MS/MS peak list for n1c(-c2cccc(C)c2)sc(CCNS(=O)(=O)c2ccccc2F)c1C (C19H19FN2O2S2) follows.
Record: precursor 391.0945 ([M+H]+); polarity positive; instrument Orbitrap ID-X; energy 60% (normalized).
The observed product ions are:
58.995/7;65.038/19;86.018/2;97.010/2;99.026/24;118.065/6;123.035/2;129.070/2;158.991/10;188.053/12;202.068/12;203.076/100;204.084/2;216.084/24
